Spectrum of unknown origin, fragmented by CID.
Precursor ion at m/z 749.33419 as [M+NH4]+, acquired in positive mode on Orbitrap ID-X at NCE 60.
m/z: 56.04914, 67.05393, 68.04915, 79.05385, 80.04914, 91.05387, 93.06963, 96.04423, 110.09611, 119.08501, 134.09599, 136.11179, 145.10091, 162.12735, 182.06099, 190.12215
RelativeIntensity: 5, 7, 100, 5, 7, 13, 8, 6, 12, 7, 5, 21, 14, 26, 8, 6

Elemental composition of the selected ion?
C35H50FN6O9S+
Annotated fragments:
182.06099 C9H9FNO2+, 96.04423 C5H6NO+, 91.05387 C7H7+, 80.04914 C5H6N+, 68.04915 C4H6N+, 56.04914 C3H6N+
What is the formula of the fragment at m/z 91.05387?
C7H7+
Formula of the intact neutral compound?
C35H46FN5O9S
Structure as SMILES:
CC(C)(C)OC(=O)NC1CCCCCC=CC2CC2(C(=O)NS(=O)(=O)C2CC2)NC(=O)C2CC(OC(=O)N3Cc4cccc(F)c4C3)CN2C1=O
Name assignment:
Danoprevir
